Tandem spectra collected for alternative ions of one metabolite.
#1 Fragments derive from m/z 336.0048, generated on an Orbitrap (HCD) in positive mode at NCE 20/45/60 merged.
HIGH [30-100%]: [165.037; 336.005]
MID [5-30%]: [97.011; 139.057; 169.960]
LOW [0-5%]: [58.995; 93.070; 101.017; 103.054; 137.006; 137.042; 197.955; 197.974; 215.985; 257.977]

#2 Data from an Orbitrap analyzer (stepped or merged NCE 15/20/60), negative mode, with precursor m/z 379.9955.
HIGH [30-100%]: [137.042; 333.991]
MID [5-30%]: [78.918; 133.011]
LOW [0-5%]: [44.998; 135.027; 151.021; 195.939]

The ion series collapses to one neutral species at 334.9975 from 336.0048 as [M+H]+, 334.9973 from 379.9955 as [M+HCOO]-.
FORMULA	C15H14BrNOS
FRAGMENTS	from the [M+H]+ precursor, 169.960 C6H5BrN+; 165.037 C9H9OS+; 139.057 C8H11S+; 137.042 C8H9S+; 97.011 C5H5S+
SMILES	O=C(Nc1ccc(Br)cc1)c1cc2c(s1)CCCC2
